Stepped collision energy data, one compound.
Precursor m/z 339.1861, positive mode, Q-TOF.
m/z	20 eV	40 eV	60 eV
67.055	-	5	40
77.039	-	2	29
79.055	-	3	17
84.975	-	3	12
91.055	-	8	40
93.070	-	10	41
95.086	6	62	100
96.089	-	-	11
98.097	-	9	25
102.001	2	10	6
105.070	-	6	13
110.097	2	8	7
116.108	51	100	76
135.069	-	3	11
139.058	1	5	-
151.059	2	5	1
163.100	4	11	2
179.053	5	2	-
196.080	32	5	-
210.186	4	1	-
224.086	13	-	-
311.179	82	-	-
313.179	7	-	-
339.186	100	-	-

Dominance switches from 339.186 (C16H27N4O2S+) to 95.086 (C7H11+) across the collision energy range.
Adduct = [M+H]+
Fragments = 224.086 C10H14N3OS+; 116.108 C6H14NO+; 105.070 C8H9+; 98.097 C6H12N+; 95.086 C7H11+; 93.070 C7H9+; 91.055 C7H7+; 79.055 C6H7+
Formula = C16H26N4O2S
Smiles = CC1(C)CN(C2(CNC(=O)c3cnns3)CCCCC2)CCO1
